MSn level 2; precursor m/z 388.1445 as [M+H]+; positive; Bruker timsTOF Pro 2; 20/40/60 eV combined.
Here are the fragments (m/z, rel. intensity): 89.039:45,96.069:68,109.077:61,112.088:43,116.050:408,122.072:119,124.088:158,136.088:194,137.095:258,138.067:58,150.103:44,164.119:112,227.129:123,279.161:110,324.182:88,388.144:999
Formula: C18H21N5O3S
Groups: lactam; nitrile; sulfonamide; benzene ring; pyrazole
Smiles: Cc1cc(N2CCCC(NS(=O)(=O)Cc3cccc(C#N)c3)C2=O)n(C)n1
